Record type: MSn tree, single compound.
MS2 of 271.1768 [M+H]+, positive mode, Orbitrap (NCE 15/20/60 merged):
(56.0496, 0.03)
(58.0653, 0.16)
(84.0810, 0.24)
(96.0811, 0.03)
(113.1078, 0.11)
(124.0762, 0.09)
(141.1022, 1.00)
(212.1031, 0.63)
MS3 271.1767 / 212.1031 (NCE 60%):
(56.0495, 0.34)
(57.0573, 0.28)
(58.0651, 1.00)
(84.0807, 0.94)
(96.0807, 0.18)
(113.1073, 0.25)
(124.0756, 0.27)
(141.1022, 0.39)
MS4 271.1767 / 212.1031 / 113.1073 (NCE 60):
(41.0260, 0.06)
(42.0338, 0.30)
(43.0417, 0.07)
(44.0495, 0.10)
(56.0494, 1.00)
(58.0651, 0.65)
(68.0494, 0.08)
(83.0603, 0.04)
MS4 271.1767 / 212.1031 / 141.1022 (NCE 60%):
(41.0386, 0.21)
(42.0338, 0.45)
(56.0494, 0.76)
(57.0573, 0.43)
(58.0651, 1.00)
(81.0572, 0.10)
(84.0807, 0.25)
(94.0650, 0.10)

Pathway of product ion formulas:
C12H23N4O3+, minus C3H9N gives C9H14N3O3+, minus C3HNO3 gives C6H13N2+
C12H23N4O3+, minus C3H9N gives C9H14N3O3+, minus C2HNO2 gives C7H13N2O+
Q: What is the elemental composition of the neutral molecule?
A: C12H22N4O3
Q: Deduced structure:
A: CC(C)NC(=O)NC(=O)C(C)N(C)C1CCNC1=O
